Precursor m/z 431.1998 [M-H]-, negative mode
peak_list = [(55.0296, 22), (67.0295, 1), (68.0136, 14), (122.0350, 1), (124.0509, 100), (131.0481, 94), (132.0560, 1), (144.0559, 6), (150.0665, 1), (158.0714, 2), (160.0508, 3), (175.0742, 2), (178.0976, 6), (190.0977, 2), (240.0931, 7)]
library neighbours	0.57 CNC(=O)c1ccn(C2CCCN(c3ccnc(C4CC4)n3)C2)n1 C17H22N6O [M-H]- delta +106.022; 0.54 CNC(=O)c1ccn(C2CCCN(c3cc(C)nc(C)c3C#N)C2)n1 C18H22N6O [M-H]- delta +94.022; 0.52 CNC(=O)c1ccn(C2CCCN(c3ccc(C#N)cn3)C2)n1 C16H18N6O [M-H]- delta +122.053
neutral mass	432.2074
formula	C24H25FN6O
fragments	240.0931 C14H11FN3-; 160.0508 C8H6N3O-
rdbe	15
smiles	CN(c1nccc(=O)[nH]1)C1CCN(c2nc3ccccc3n2Cc2ccc(F)cc2)CC1
name	Mizolastine
instrument	Orbitrap ID-X
collision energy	NCE 60%
